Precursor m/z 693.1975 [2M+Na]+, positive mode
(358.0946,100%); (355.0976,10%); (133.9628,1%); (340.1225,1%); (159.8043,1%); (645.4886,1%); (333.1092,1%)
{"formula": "C16H18ClN3O3", "groups": "amide, alcohol, benzene ring, pyrazole, aryl chloride", "name": "1-(3-chlorophenyl)-N-[3-(hydroxymethyl)oxolan-3-yl]-5-methyl-1H-pyrazole-4-carboxamide", "smiles": "Cc1c(C(=O)NC2(CO)CCOC2)cnn1-c1cccc(Cl)c1", "instrument": "Bruker timsTOF Pro 2", "collision_energy": "stepped 20/40/60 eV", "ccs": "260.4"}
